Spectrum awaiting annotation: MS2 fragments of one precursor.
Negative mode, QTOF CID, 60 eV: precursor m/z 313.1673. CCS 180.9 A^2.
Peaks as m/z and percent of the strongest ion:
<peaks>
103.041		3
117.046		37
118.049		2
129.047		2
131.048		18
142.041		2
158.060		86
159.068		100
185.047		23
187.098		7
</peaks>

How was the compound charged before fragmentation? [M-H]-
Formula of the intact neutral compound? C17H22N4O2
Present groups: amide; benzene ring
Suggested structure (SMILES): CCn1cnnc1-c1cccc(NC(=O)CCC2CCCO2)c1
